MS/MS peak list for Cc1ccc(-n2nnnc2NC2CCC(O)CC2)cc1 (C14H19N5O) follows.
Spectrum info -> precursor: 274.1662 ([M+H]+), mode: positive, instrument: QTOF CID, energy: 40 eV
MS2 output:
77.039 7 C6H5+
79.055 15 C6H7+
81.070 25 C6H9+
91.055 32 C7H7+
106.065 45
118.053 9
118.066 32
133.064 54
133.076 100
134.075 17
148.088 5
176.094 23 C8H10N5+
CCS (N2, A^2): 169.7
